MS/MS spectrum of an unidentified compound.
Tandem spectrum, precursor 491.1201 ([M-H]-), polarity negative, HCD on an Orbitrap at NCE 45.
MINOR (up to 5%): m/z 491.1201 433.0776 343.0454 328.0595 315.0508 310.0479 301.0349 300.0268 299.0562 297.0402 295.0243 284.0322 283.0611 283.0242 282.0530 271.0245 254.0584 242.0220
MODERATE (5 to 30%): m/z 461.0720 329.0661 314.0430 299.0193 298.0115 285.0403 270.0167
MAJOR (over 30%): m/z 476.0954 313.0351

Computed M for [M-H]-: 491.1201 + 1.0073 = 492.1274
The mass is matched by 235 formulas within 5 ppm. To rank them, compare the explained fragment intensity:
C23H15F3N8O2 +0.8 ppm, 100%
C24H28O7S2 -0.5 ppm, 99%
C23H24O12 +1.2 ppm, 99%
C25H18F6N2O2 +0.3 ppm, 98%
Equal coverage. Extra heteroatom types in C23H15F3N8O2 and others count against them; C23H24O12 stands (+1.2 ppm, RDBE 12).
Candidate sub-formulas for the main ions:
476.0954 C22H20O12-, loss of a methyl radical (CH3)
461.0720 C21H17O12-, loss of C2H6
329.0661 C17H13O7-, loss of an anhydrohexose (C6H10O5)
314.0430 C16H10O7-, loss of C7H13O5
313.0351 C16H9O7-, loss of C7H14O5
285.0403 C15H9O6-, loss of C8H14O6
282.0530 C16H10O5-, loss of C7H13O7
Compound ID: 3-(beta-D-Glucopyranosyloxy)-1,7-dihydroxy-2,8-dimethoxy-6-methyl-9,10-anthracenedione; molecular formula C23H24O12; SMILES O(C)c1c(O)c(C)cc2c1C(=O)c1c(cc(OC3OC(CO)C(O)C(O)C3O)c(OC)c1O)C2=O
What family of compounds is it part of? Anthracenes
